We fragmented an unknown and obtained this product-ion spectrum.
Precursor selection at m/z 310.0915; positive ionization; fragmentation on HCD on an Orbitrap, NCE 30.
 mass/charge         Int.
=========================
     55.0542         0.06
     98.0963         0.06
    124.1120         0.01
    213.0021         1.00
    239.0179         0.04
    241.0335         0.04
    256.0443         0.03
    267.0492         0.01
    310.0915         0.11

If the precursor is [M+H]+, then M = 310.0915 - 1.0073 = 309.0842 Da.
The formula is C14H20BrN3 (+0.5 ppm, RDBE 6).
Fragment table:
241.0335 C10H14BrN2+, loss of C4H7N
239.0179 C10H12BrN2+, loss of C4H9N
213.0021 C8H10BrN2+, loss of C6H11N
98.0963 C6H12N+, loss of C8H9BrN2
55.0542 C4H7+, loss of C10H14BrN3
Answer: C14H20BrN3, Cc1nc(N2CCN(CC3CC3)CC2)ccc1Br
